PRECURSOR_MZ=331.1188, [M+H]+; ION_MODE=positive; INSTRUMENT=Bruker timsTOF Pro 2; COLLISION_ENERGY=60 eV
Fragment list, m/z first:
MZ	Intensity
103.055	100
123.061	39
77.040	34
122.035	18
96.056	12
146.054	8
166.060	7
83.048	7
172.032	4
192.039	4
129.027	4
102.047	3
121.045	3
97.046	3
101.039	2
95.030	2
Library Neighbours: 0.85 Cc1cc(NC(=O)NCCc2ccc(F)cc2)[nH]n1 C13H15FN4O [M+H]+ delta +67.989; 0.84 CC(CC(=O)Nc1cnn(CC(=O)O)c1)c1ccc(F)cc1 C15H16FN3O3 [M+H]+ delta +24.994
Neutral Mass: 330.1104
Candidate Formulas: C14H14F4N4O (+3.5 ppm), C10H22N2O8S (+5.6 ppm), C11H21ClF2N4OS (+6.8 ppm); 65 CHNOPSFCl formulas within 10 ppm
Formula: C14H14F4N4O
Precursor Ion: C14H15F4N4O+
Smiles: n1c(NC(=O)NCCc2cccc(F)c2)ccn1CC(F)(F)F
